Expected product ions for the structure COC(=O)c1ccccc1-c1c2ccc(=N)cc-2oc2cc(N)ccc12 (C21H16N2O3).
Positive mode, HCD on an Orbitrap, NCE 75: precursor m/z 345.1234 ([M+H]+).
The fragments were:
# STRONG (above 30% of base peak)
285.1026
# MEDIUM (5-30%)
268.0755; 270.0916; 345.1235
# WEAK (below 5%)
328.0981
